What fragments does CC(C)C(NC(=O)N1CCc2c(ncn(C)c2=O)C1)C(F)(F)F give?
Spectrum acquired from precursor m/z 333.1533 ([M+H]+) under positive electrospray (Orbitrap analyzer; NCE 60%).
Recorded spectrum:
42.034, 0.10 | 61.045, 0.09 | 65.038, 0.78 | 68.049, 0.05 | 80.049, 0.31 | 85.044, 0.06 | 92.049, 1.00 | 94.065, 0.03 | 96.044, 0.16 | 107.060, 0.04 | 108.044, 0.28 | 109.076, 0.12 | 121.076, 0.04 | 123.055, 0.05 | 125.071, 0.07 | 137.071, 0.55 | 149.071, 0.50 | 164.082, 0.08 | 166.097, 0.07 | 192.077, 0.04
